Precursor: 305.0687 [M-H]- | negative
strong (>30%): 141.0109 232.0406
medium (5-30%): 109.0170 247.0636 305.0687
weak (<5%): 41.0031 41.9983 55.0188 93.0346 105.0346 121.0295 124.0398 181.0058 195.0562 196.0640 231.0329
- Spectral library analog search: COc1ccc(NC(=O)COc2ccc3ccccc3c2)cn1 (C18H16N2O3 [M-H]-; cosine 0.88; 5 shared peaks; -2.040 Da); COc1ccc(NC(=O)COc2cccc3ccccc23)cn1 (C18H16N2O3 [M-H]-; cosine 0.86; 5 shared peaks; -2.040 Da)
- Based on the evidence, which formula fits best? C15H15ClN2O3
- Major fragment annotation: 247.0636 C13H12ClN2O-, 231.0329 C12H8ClN2O-, 141.0109 C7H6ClO-
- Translate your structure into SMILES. COc1ccc(NC(=O)COc2ccc(Cl)cc2C)cn1
- Instrument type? Orbitrap ID-X, MSn scans merged into one pseudo-MS2
- CE: merged NCE 20/30/40/60
